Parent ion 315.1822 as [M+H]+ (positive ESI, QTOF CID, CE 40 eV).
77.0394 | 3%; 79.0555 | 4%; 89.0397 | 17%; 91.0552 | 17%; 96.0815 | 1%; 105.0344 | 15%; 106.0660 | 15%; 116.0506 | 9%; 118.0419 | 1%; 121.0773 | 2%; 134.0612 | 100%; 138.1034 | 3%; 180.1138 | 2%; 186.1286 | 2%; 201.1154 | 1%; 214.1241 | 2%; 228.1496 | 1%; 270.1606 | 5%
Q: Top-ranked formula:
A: C17H22N4O2
Q: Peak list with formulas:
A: 134.0612 C8H8NO+, 106.0660 C7H8N+, 105.0344 C7H5O+, 91.0552 C7H7+, 89.0397 C7H5+
Q: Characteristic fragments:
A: 105.0344 = benzoyl; 91.0552 = benzyl/tropylium; 77.0394 = phenyl
Q: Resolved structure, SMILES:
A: Cc1nc(CC2CCCN(C(=O)c3ccc(CN)cc3)C2)no1
Q: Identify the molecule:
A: 1-(4-{3-[(5-methyl-1,2,4-oxadiazol-3-yl)methyl]piperidine-1-carbonyl}phenyl)methanamine
